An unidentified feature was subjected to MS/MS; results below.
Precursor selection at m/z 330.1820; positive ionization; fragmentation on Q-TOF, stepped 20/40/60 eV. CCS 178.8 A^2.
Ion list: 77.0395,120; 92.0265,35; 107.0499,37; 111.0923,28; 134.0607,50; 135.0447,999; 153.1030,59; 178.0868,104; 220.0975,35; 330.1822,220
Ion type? [M+H]+. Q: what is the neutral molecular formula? C18H23N3O3. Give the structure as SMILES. COc1ccccc1C(=O)N1CCOCC1c1c(C)nn(C)c1C.
